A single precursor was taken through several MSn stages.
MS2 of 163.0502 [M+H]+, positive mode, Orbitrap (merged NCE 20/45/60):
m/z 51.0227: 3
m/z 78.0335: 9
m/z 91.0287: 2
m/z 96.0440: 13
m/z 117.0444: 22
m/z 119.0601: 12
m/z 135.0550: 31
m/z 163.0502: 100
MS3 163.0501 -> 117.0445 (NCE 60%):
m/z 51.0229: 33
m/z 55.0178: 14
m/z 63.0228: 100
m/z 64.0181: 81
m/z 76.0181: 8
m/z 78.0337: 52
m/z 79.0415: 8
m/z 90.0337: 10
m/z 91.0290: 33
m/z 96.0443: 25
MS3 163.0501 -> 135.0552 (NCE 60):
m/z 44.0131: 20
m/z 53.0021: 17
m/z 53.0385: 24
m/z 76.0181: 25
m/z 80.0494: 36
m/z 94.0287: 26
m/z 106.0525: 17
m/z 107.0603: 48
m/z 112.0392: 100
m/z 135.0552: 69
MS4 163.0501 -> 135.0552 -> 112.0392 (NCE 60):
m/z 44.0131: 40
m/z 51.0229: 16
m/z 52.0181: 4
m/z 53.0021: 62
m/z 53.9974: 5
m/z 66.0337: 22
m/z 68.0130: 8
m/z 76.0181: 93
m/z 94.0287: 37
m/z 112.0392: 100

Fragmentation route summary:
C8H7N2O2+ -(CH2O2)-> C7H5N2+
C8H7N2O2+ -(CO)-> C7H7N2O+
Which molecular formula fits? C8H6N2O2
Please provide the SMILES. O=C(O)c1ccc2nccn2c1
Name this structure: Imidazo[1,2-a]pyridine-6-carboxylic acid
